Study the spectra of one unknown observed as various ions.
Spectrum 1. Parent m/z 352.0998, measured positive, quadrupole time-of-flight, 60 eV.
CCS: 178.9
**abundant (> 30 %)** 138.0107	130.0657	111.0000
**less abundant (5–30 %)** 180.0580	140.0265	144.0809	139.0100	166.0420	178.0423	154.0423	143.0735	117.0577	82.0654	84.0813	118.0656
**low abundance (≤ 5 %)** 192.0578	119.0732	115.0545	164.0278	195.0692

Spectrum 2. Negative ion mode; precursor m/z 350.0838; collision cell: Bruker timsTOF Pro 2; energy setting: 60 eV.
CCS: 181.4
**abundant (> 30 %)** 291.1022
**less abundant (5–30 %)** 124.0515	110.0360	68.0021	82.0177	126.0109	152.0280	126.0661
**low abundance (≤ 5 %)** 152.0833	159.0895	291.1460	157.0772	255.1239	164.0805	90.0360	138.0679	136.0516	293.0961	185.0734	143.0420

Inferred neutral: 351.0925 from 352.0998 as [M+H]+; 351.0911 from 350.0838 as [M-H]-
{"formula": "C15H18ClN5OS", "fragments": "from the [M-H]- precursor, 152.0833 C7H10N3O-; 152.0280 C8H7ClN-; 126.0109 C6H5ClN-; 68.0021 C2N2O-", "name": "2-[4-(2-chlorophenyl)-1,4-diazepan-1-yl]-N-(1,3,4-thiadiazol-2-yl)acetamide", "smiles": "Clc1ccccc1N1CCCN(CC(=O)Nc2nncs2)CC1"}
